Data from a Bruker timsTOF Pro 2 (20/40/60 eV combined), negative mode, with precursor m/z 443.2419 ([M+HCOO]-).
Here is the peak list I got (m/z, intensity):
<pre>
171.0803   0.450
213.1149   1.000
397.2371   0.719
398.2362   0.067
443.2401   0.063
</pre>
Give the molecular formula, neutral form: C21H30N6O2. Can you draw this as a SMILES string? CC1(C)COCCN1CCNC(=O)N1CCn2c(Cc3ccccc3)nnc2C1.
